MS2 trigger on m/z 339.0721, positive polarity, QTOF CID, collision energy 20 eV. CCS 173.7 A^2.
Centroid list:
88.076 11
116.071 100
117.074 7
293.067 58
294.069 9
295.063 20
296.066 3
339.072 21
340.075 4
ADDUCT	[M+H]+
CANDIDATE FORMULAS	C13H14ClF3N2O3 (+0.9 ppm), C8H17ClF2N4O4S (+6.3 ppm), C11H14Cl2F2N6 (+6.9 ppm); 107 CHNOPSFCl formulas within 10 ppm
FORMULA	C13H14ClF3N2O3
PRECURSOR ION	C13H15ClF3N2O3+
NEUTRAL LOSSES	CH2O2 (formic acid (or H2O + CO)) to 293.067
SMILES	CC(C(=O)O)N(C)CC(=O)Nc1ccc(Cl)c(C(F)(F)F)c1
